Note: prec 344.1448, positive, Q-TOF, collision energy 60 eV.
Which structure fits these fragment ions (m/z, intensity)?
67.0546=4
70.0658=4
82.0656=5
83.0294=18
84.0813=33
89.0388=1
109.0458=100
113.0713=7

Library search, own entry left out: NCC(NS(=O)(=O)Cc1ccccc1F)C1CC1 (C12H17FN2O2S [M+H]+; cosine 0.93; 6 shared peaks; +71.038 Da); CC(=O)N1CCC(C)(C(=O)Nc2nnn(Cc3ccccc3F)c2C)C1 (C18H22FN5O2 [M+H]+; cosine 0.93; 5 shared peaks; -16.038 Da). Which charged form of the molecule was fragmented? [M+H]+. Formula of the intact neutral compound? C15H22FN3O3S. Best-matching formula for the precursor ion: C15H23FN3O3S+. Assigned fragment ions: 113.0713 C5H9N2O+, 109.0458 C7H6F+, 84.0813 C5H10N+, 82.0656 C5H8N+, 67.0546 C5H7+. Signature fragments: 109.0458 = fluorobenzyl; 84.0813 = tetrahydropyridinium (piperidine type). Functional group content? sulfonamide, urea, benzene ring, piperidine, aryl fluoride. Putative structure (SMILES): C1CN(C(=O)NCc2ccc(F)cc2)CCC1N(C)S(C)(=O)=O. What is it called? N-[(4-fluorophenyl)methyl]-4-(N-methylmethanesulfonamido)piperidine-1-carboxamide.
